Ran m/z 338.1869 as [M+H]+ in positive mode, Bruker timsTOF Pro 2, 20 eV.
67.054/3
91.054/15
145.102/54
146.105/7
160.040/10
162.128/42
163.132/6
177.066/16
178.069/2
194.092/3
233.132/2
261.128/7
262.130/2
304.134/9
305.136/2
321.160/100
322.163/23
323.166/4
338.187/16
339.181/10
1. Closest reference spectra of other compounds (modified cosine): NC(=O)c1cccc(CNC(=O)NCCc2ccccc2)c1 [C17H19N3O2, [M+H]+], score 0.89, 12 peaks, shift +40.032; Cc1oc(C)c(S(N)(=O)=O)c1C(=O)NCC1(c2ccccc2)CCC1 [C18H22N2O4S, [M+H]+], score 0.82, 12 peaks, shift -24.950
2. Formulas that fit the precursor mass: C13H23N9S (-0.3 ppm), C11H25FN7O2P (+1.4 ppm), C20H23N3O2 (+1.8 ppm), C17H27ClF3N (+3.6 ppm), C15H23F4N3O (+5.6 ppm); 29 CHNOPSFCl formulas within 10 ppm
3. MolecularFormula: C20H23N3O2
4. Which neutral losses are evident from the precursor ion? H3N (ammonia) to 321.160
5. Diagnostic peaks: 91.054 = benzyl/tropylium
6. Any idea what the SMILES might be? NC(=O)c1cccc(CNC(=O)NCC2(c3ccccc3)CCC2)c1
